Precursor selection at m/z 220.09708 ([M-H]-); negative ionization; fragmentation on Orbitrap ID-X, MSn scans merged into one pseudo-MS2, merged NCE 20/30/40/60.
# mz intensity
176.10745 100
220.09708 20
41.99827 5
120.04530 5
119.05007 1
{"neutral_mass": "221.1052", "formula": "C12H15NO3", "diagnostic_ions": "41.99827 = cyanate", "rdbe": "6", "smiles": "N(C(=O)c1ccc(C(=O)O)cc1)C(C)(C)C", "name": "4-(tert-butylcarbamoyl)benzoic acid"}
